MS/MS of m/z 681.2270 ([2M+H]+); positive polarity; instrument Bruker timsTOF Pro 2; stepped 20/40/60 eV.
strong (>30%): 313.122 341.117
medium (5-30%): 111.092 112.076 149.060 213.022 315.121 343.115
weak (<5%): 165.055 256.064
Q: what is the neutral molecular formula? C15H20N2O5S. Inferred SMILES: CC1(C)C(=O)NCCN1S(=O)(=O)c1ccc2c(c1)OCCCO2.
